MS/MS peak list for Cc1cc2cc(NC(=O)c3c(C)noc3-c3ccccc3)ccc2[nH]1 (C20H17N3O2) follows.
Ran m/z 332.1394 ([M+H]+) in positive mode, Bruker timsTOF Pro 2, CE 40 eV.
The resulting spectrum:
**tall, >30%** 105.0340
**medium, 5-30%** 77.0391 [C6H5+]	145.0766 [C9H9N2+]	160.0766 [C10H10NO+]	186.0559 [C11H8NO2+]
**short, <5%** 91.0549	117.0580 [C8H7N+]	118.0655 [C8H8N+]	130.0657 [C9H8N+]	132.0811 [C9H10N+]
CCS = 181.2
